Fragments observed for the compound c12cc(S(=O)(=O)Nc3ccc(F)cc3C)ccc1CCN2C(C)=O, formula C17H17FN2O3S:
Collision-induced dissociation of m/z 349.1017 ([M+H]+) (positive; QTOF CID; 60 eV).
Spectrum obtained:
Low abundance, 0-5%: [95.0292 [C6H4F+]]
Less abundant, 5-30%: [97.0450 [C6H6F+] / 77.0387 [C6H5+] / 117.0575 [C8H7N+] / 91.0547 [C7H7+]]
Abundant, 30-100%: [124.0559 [C7H7FN+] / 118.0655 [C8H8N+] / 125.0634]
Collision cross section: 178.7
